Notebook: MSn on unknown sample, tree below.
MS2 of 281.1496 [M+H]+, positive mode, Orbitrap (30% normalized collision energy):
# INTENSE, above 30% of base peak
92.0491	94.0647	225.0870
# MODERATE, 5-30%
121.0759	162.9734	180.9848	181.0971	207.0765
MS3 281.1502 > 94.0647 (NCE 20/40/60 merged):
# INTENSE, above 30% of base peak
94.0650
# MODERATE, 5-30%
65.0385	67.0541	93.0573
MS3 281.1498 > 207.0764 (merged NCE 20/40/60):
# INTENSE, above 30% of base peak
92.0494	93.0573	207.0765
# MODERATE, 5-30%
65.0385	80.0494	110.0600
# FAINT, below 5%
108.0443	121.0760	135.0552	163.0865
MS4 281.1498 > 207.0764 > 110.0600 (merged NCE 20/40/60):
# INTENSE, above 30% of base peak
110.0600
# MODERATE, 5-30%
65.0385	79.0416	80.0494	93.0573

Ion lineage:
C14H21N2O4+ -(C8H13NO4)-> C6H8N+
C14H21N2O4+ -(C4H10O)-> C10H11N2O3+ -(C4H3NO2)-> C6H8NO+
{"formula": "C14H20N2O4", "smiles": "CC(C)(C)OC(=O)N(CCC(=O)O)Cc1cccnc1", "name": "3-{[(tert-butoxy)carbonyl][(pyridin-3-yl)methyl]amino}propanoic acid"}
